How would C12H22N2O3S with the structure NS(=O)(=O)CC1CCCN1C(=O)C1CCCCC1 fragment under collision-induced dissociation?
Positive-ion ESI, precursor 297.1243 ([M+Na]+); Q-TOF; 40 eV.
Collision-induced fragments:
[84.081, 24](C5H10N+) [98.097, 16](C6H12N+) [126.091, 9](C7H12NO+) [128.063, 5] [183.057, 6](C6H12N2NaOS+) [194.094, 5] [194.154, 100](C12H20NO+)
Collision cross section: 169.6
